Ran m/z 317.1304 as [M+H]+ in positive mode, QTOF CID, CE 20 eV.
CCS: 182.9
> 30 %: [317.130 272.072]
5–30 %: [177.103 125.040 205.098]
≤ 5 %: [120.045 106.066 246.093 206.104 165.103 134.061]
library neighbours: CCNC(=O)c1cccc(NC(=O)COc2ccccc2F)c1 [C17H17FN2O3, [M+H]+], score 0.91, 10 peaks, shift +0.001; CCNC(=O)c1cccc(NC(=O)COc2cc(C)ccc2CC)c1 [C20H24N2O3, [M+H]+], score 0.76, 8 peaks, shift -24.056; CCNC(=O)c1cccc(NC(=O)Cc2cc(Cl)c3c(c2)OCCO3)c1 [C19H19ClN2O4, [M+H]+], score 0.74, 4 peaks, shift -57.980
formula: C17H17FN2O3
name: N-ethyl-3-[2-(3-fluorophenoxy)acetamido]benzamide
smiles: CCNC(=O)c1cccc(NC(=O)COc2cccc(F)c2)c1
